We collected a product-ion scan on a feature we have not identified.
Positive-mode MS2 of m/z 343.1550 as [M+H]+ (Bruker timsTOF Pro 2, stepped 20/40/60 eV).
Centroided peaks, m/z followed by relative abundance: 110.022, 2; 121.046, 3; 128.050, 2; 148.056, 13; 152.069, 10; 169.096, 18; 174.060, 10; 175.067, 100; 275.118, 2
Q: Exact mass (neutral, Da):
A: 342.1468
Q: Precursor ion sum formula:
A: C16H19F4N4+
Q: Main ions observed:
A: 175.067 C10H8FN2+, 174.060 C10H7FN2+, 169.096 C6H12F3N2+, 152.069 C6H9F3N+, 148.056 C9H7FN+
Q: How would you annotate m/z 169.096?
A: C6H12F3N2+
Q: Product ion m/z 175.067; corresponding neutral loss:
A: C6H11F3N2
Q: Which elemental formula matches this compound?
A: C16H18F4N4
Q: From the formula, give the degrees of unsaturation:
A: 8
Q: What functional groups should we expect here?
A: secondary amine, tertiary amine, benzene ring, pyrrolidine, imidazole, trifluoromethyl, aryl fluoride
Q: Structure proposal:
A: Fc1ccc(C(NC2CCN(CC(F)(F)F)C2)c2ncc[nH]2)cc1
